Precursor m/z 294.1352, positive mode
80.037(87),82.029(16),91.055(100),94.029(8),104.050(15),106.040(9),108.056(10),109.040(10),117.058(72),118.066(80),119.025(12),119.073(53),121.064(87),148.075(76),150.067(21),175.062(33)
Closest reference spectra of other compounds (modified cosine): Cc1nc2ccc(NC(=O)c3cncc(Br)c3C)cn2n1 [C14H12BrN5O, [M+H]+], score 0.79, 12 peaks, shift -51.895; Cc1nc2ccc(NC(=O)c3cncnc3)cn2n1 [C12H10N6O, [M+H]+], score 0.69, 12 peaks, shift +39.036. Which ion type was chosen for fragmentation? [M+H]+. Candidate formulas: C16H15N5O (+0.9 ppm), C11H15F4N5 (+5.3 ppm), C9H20N5O4P (+9.0 ppm); 22 CHNOPSFCl formulas within 10 ppm. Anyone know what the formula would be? C16H15N5O. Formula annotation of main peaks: 148.075 C9H10NO+, 118.066 C8H8N+, 117.058 C8H7N+. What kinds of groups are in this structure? amide, pyridine. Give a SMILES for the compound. Cc1nc2ccc(NC(=O)c3ccnc(C4CC4)c3)cn2n1. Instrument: Bruker timsTOF Pro 2. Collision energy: 60 eV. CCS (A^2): 178.8.
